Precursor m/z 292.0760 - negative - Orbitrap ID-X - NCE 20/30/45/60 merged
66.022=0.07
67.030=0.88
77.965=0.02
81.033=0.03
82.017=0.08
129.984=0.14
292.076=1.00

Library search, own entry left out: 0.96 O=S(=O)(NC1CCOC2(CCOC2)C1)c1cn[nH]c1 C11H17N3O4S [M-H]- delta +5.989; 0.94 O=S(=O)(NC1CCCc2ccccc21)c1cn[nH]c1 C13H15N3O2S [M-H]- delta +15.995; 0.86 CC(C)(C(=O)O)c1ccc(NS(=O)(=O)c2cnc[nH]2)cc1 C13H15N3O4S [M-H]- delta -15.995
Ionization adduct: [M-H]-
Candidate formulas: C11H17F2N3S2 (+0.3 ppm), C13H15N3O3S (-0.5 ppm), C11H17FNO5P (+1.5 ppm), C10H19ClF3NOS (+1.6 ppm), C10H16FN3O4S (-4.4 ppm); 23 CHNOPSFCl formulas within 5 ppm
Identify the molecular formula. C13H15N3O3S
Identify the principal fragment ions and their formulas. 129.984 C3H2N2O2S-; 67.030 C3H3N2-; 66.022 C3H2N2-
2D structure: COc1cccc2c1CCC2NS(=O)(=O)c1cn[nH]c1
